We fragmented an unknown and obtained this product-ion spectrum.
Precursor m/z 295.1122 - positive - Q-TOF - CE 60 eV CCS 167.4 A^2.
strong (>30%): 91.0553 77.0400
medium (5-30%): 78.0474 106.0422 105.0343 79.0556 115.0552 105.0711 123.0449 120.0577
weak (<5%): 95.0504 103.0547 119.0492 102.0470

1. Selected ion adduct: [M+H]+
2. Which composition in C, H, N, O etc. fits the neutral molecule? C14H18N2O3S
3. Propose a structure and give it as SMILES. S(=O)(=O)(c1ccc(OCC)c(C)c1)n1nc(C)cc1C
